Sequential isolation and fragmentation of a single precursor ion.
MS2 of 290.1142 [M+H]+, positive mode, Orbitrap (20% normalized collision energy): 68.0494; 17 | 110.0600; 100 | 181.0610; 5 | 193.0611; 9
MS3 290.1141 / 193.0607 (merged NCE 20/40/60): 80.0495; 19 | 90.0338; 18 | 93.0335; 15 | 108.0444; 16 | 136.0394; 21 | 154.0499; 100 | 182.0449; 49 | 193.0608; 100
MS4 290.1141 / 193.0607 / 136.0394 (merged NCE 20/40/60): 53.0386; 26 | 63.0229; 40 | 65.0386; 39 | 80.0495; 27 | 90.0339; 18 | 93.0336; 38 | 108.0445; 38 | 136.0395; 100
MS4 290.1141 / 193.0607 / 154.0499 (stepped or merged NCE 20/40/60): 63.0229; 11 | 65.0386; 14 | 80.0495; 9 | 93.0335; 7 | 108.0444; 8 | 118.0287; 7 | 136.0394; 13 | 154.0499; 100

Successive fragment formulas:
C14H16N3O4+, minus C5H7NO gives C9H9N2O3+, minus C2H3NO gives C7H6NO2+
C14H16N3O4+, minus C5H7NO gives C9H9N2O3+, minus C2HN gives C7H8NO3+
formula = C14H15N3O4
smiles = Cc1nc(C(=O)NCc2c(C)noc2C)ccc1C(=O)O
